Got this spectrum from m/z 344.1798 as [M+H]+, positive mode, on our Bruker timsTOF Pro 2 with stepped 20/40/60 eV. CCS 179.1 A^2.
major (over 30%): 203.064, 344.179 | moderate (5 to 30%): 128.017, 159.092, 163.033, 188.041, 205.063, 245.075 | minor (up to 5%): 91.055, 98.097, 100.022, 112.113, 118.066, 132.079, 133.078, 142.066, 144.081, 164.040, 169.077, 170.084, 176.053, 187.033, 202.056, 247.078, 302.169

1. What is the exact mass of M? 343.1718
2. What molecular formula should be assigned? C19H25N3OS
3. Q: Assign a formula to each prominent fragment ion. 245.075 C13H13N2OS+, 203.064 C11H11N2S+, 188.041 C10H8N2S+, 176.053 C10H10NS+, 91.055 C7H7+
4. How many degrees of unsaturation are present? 9
5. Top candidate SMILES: CC(=O)N(c1ccc(C)cc1)c1nc(CN2CCCC(C)C2)cs1
6. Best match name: N-(4-methylphenyl)-N-{4-[(3-methylpiperidin-1-yl)methyl]-1,3-thiazol-2-yl}acetamide
